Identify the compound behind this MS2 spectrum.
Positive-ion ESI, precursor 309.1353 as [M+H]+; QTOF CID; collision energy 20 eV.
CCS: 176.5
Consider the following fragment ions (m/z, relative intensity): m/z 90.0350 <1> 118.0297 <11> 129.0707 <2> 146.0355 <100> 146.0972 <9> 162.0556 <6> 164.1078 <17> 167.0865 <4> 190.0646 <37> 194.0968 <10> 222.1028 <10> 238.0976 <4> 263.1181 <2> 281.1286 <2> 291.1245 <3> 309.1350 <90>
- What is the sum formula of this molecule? C17H16N4O2
- SMILES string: O=C(c1ccc2[nH]nnc2c1)N1CCOC(c2ccccc2)C1
